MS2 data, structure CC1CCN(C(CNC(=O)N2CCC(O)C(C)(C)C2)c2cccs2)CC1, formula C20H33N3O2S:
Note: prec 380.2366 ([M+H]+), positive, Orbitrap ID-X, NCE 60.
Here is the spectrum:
# HIGH (> 30 %)
95.0856 / 138.0917
# MID (5–30 %)
57.0699 / 67.0542 / 82.0288 / 112.1122 / 113.0962 / 156.1023
